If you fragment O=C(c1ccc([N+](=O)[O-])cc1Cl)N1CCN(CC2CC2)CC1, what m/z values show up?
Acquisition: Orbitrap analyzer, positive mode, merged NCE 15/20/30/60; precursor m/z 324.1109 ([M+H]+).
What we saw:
# Low abundance (up to 5%)
53.0385, 153.9815, 181.0288, 207.0446, 227.0219, 281.0690, 282.0642
# Less abundant (5 to 30%)
125.9865, 137.9866, 183.9796, 270.0640
# Abundant (over 30%)
55.0541, 324.1108
